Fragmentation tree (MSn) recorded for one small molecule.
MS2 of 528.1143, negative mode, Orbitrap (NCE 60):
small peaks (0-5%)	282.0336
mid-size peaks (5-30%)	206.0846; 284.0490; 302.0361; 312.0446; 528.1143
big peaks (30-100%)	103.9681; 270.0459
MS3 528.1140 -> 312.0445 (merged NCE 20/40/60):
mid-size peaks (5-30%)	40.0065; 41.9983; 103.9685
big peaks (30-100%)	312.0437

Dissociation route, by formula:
C29H23ClN3O3S- -(C14H13Cl)-> C15H10N3O3S-
Which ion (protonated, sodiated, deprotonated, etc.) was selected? [M-H]-. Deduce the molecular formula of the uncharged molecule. C29H24ClN3O3S. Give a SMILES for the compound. Cc1ccc(CN(Cc2ccc(-c3ccccc3S(=O)(=O)NC#N)cc2)C(=O)c2ccccc2Cl)cc1.
